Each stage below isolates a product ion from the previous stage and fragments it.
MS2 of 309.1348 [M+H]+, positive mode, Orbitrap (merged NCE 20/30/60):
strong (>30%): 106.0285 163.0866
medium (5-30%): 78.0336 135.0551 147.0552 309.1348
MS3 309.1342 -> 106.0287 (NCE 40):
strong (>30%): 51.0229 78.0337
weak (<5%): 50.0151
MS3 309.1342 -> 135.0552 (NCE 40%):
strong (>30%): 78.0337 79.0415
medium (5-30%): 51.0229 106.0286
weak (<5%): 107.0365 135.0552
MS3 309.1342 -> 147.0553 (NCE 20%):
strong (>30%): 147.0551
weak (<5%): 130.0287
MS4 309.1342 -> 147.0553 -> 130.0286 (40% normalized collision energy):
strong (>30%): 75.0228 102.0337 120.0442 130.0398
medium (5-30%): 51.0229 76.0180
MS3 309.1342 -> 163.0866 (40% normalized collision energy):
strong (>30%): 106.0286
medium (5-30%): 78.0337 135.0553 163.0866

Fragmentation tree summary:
C17H17N4O2+ -(C11H13N3O)-> C6H4NO+
C17H17N4O2+ -(C10H10N2O)-> C7H7N2O+
C17H17N4O2+ -(C9H10N2O)-> C8H7N2O+ -(H3N)-> C8H4NO+
C17H17N4O2+ -(C8H6N2O)-> C9H11N2O+
Formula: C17H16N4O2
Smiles: O=C(NCCCn1cnc2ccccc2c1=O)c1ccncc1
